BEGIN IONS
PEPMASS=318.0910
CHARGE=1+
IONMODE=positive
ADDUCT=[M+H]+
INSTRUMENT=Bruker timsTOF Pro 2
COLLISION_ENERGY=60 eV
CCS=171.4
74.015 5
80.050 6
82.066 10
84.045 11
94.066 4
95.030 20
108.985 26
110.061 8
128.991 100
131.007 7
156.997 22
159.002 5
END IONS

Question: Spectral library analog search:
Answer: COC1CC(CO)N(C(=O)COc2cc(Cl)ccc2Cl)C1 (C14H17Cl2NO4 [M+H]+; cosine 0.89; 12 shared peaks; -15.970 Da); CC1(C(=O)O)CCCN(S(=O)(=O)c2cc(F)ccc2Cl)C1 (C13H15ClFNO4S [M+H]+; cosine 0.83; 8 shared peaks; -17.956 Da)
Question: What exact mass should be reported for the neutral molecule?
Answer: 317.0830
Question: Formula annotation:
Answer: C14H17ClFNO4
Question: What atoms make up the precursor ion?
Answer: C14H18ClFNO4+
Question: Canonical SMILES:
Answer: COC1CC(CO)N(C(=O)COc2ccc(F)c(Cl)c2)C1
